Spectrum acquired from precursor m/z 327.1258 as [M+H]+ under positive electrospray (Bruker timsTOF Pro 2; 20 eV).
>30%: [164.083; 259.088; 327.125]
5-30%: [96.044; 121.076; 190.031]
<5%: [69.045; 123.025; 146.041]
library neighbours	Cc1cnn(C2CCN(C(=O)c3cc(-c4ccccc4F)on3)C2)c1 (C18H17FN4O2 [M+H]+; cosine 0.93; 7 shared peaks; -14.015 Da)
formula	C17H15FN4O2
fragments	259.088 C14H12FN2O2+, 190.031 C10H5FNO2+, 121.076 C7H9N2+
smiles	O=C(c1cc(-c2ccccc2F)on1)N1CCC(n2cccn2)C1
name	5-(2-fluorophenyl)-3-[3-(1H-pyrazol-1-yl)pyrrolidine-1-carbonyl]-1,2-oxazole
